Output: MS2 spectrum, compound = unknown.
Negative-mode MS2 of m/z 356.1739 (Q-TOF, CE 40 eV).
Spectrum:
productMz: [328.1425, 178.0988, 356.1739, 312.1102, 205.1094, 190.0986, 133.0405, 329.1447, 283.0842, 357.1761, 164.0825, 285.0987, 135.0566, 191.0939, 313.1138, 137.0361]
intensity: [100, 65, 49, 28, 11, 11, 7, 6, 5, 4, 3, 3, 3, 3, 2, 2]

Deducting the [M-H]- adduct from the precursor gives 356.1739 + 1.0073 = 357.1812 Da.
45 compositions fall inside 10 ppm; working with C18H23N5O3 (+3.0 ppm; RDBE 10).
Assign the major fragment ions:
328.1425 C16H18N5O3-, loss of ethylene (C2H4)
312.1102 C15H14N5O3-, loss of C3H8
283.0842 C14H11N4O3-, loss of C4H11N
205.1094 C10H13N4O-, loss of C8H9NO2
190.0986 C10H12N3O-, loss of C8H10N2O2
178.0988 C9H12N3O-, loss of C9H10N2O2
164.0825 C8H10N3O-, loss of C10H12N2O2
133.0405 C7H5N2O-, loss of C11H17N3O2
Suggested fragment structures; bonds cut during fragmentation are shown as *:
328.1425 *Oc1cc(C(=O)N2CCC(c3cc(O)nc(N(C)C)n3)C2)ccn1
283.0842 *Oc1cc(C(=O)N2CCC(c3cc(O)nc(*)n3)C2)ccn1
205.1094 *N1CCC(c2cc(O)nc(N(C)C)n2)C1
190.0986 *CCC(C*)c1cc(O)nc(N(C)C)n1
This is 2-(dimethylamino)-6-[1-(2-ethoxypyridine-4-carbonyl)pyrrolidin-3-yl]pyrimidin-4-ol (C18H23N5O3): CCOc1cc(C(=O)N2CCC(c3cc(O)nc(N(C)C)n3)C2)ccn1
